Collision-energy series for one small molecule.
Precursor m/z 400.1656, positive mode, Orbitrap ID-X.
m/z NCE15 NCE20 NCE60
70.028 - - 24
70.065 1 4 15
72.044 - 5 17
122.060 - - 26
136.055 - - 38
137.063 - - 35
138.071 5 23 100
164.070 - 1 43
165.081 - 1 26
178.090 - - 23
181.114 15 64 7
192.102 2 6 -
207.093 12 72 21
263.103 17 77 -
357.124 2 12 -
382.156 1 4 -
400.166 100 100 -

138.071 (C8H9FN+) becomes the base peak at high energy, while 400.166 (C21H23FN3O4+) holds that role at low energy.
Ion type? [M+H]+
What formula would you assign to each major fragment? 357.124 C19H18FN2O4+; 263.103 C13H15N2O4+; 207.093 C11H12FN2O+; 181.114 C10H14FN2+; 178.090 C10H11FN2+; 165.081 C9H10FN2+; 164.070 C9H10NO2+; 138.071 C8H9FN+
Formula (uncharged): C21H22FN3O4
Report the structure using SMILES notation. CC1(C)Oc2ccc(NC(=O)C(=O)N3CCN(c4ccc(F)cc4)CC3)cc2O1
